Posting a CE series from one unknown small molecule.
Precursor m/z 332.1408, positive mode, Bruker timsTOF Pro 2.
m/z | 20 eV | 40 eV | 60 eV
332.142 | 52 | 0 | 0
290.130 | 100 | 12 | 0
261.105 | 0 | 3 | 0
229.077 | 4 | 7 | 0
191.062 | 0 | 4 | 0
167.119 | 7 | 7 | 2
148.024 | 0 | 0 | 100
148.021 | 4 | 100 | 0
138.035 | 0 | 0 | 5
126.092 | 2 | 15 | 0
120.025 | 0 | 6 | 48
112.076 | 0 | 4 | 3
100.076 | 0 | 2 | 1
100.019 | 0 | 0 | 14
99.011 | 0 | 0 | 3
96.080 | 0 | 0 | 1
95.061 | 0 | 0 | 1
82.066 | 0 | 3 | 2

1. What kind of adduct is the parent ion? [M+H]+
2. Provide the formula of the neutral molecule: C17H18FN3O3
3. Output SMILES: CC(=O)N1CCOC2CCN(C(=O)c3ccc(F)c(C#N)c3)CC21
